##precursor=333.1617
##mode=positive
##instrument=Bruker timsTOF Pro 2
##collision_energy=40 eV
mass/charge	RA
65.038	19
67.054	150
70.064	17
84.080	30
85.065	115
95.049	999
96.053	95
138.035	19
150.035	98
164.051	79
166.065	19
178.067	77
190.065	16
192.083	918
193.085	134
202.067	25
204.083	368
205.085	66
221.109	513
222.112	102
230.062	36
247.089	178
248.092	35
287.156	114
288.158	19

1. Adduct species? [M+H]+
2. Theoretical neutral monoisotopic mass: 332.1536
3. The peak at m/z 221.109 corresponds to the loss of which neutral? C6H8O2
4. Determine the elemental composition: C18H21FN2O3
5. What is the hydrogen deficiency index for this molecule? 9
6. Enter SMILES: O=C(N1CCCC(c2nc3ccc(F)cc3o2)C1)C1(O)CCCC1
